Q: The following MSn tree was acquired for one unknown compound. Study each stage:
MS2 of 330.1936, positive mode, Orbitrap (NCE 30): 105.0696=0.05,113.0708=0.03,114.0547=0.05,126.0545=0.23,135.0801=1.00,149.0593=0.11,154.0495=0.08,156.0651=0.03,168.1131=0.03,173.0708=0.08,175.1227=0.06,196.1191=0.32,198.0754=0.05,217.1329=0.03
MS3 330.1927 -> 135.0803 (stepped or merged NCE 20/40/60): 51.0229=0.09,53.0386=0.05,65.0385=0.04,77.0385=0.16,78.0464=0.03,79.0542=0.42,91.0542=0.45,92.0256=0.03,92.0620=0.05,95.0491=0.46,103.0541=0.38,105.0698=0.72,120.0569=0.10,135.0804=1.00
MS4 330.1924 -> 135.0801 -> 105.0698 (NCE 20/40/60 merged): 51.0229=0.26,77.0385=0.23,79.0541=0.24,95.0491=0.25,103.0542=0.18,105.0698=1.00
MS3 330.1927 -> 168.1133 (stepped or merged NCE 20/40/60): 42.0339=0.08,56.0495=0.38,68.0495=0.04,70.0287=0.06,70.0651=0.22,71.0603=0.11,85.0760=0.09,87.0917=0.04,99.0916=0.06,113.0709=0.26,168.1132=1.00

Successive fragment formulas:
C17H24N5O2+ -(C8H13N5O)-> C9H11O+ -(CH2O)-> C8H9+
Adduct: [M+H]+
Molecular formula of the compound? C17H23N5O2
Proposed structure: COc1cccc(C(C)N2CCN(C(=O)c3cnnn3C)CC2)c1
Molecule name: 1-[1-(3-methoxyphenyl)ethyl]-4-(1-methyl-1H-1,2,3-triazole-5-carbonyl)piperazine
